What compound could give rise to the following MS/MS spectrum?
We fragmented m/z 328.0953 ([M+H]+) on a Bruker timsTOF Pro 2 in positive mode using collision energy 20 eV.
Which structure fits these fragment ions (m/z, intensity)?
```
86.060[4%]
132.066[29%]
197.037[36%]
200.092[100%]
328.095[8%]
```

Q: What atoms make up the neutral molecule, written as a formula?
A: C15H18ClNO5
Q: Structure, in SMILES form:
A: O=C(O)C1COCCN1C(=O)CCCOc1ccccc1Cl
